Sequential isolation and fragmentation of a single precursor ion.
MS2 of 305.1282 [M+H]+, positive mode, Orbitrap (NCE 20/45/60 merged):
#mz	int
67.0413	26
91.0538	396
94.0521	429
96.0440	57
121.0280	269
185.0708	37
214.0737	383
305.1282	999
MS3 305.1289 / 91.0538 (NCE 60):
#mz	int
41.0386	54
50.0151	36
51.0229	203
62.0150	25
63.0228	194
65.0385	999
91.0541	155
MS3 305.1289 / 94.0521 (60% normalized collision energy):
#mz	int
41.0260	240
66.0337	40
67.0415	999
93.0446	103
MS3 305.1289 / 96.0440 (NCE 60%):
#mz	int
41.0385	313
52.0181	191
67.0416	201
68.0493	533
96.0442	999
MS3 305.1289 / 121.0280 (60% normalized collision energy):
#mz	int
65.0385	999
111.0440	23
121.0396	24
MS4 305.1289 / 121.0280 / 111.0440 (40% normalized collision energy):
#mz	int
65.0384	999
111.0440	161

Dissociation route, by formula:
C19H17N2O2+, minus C12H10N2O2 gives C7H7+
C19H17N2O2+, minus C14H11O2 gives C5H6N2+
C19H17N2O2+, minus C12H12N2 gives C7H5O2+
FORMULA	C19H16N2O2
SMILES	O=C(Nc1cccnc1)c1ccc(OCc2ccccc2)cc1
